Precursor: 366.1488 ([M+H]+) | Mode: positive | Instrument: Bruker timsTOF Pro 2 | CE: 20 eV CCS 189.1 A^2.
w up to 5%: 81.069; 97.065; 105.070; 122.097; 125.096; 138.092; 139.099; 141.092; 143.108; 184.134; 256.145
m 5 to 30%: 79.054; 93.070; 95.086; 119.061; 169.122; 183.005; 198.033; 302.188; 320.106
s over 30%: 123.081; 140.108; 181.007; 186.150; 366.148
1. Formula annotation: C17H23N3O4S
2. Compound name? N-{3-ethoxy-7-oxaspiro[3.5]nonan-1-yl}-1H-pyrrolo[2,3-b]pyridine-3-sulfonamide
3. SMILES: CCOC1CC(NS(=O)(=O)c2c[nH]c3ncccc23)C12CCOCC2
